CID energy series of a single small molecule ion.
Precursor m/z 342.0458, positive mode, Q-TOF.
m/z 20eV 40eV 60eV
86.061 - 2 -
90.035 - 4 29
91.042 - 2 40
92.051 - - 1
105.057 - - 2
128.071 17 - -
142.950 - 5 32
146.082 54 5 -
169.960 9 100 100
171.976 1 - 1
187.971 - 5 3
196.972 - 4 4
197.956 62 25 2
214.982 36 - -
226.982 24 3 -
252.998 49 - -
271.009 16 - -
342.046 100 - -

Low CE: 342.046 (C13H17BrN3O3+) most intense. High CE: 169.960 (C6H5BrN+) most intense.
1. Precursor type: [M+H]+
2. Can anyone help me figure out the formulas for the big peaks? 252.998 C10H10BrN2O+; 226.982 C8H8BrN2O+; 214.982 C7H8BrN2O+; 197.956 C7H5BrNO+; 169.960 C6H5BrN+; 128.071 C6H10NO2+; 91.042 C6H5N+; 90.035 C6H4N+
3. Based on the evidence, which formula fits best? C13H16BrN3O3
4. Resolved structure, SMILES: COCC(=O)NC1CN(C(=O)c2nc(C)ccc2Br)C1
